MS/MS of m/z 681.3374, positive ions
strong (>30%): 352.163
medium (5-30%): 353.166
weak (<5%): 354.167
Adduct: [2M+Na]+
Formula: C18H23N3O3
Fragments: 352.163 C18H23N3NaO3+
Instrument: Bruker timsTOF Pro 2
Collision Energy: 40 eV
Ccs: 270.7
